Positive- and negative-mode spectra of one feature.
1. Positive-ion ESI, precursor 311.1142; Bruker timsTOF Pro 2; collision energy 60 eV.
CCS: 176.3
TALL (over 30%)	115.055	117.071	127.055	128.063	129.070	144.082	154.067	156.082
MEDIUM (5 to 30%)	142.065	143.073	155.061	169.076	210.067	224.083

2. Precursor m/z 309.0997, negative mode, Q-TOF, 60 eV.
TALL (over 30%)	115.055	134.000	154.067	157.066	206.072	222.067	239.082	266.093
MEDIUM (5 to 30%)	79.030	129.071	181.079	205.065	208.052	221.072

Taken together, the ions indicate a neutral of 310.1069 from 311.1142 as [M+H]+; 310.1070 from 309.0997 as [M-H]-.
Formula: C16H14N4O3
Fragments: from the [M+H]+ precursor, 117.071 C9H9+; 115.055 C9H7+
Smiles: Cc1ccccc1C=Cc1nc2c(=O)[nH]c(=O)n(C)c2nc1O
